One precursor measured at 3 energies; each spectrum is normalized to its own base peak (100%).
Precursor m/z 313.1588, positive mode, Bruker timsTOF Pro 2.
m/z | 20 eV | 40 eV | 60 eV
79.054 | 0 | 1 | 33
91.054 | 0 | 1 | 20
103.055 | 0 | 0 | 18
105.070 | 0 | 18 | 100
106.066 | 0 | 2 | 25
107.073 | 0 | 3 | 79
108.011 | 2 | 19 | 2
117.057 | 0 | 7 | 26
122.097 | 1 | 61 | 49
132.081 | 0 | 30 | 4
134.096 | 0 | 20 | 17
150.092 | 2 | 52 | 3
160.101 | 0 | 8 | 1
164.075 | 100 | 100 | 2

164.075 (C6H14NO2S+) is most intense at low collision energy but is overtaken by 105.070 (C8H9+) at high collision energy.
{"adduct": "[M+H]+", "fragments": "164.075 C6H14NO2S+; 150.092 C9H12NO+; 134.096 C9H12N+; 132.081 C9H10N+; 122.097 C8H12N+; 108.011 C2H6NO2S+; 107.073 C7H9N+; 106.066 C7H8N+", "formula": "C15H24N2O3S", "smiles": "CCCCS(=O)(=O)N(C)CC(=O)Nc1c(C)cccc1C"}
